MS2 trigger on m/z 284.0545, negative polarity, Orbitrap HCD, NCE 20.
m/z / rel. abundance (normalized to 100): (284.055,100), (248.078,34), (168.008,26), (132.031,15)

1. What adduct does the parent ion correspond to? [M-H]-
2. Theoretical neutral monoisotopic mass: 285.0629
3. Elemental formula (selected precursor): C10H11ClN5O3-
4. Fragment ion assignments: 248.078 C10H10N5O3-, 168.008 C5H3ClN5-, 132.031 C5H2N5-
5. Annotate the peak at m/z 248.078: C10H10N5O3-
6. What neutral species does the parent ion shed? ClH (hydrogen chloride) to 248.078
7. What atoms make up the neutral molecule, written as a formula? C10H12ClN5O3
8. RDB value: 7
9. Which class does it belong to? Purine nucleosides / Purine 2-deoxyribonucleosides
10. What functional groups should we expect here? alcohol; imidazole; pyrimidine; aryl chloride
11. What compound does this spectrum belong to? Cladribine
12. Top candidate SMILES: Nc1nc(Cl)nc2c1ncn2C1CC(O)C(CO)O1
